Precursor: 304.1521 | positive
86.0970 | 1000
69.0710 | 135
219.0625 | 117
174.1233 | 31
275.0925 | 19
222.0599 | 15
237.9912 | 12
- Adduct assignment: [M+H]+
- Mass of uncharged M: 303.1444
- Predicted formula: C13H17N7O2
- Annotated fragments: 86.0970 C5H12N+; 69.0710 C5H9+
- Which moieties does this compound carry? secondary amine
- Predicted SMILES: CC(C)(C)C(NCc1ccon1)c1nc(-c2nnc[nH]2)no1
- Instrument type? Bruker timsTOF Pro 2
- Which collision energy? stepped 20/40/60 eV
- Collision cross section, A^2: 196.7
